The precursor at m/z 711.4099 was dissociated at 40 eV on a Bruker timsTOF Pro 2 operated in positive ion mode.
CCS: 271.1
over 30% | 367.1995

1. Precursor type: [2M+Na]+
2. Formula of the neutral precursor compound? C20H28N2O3
3. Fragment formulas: 367.1995 C20H28N2NaO3+
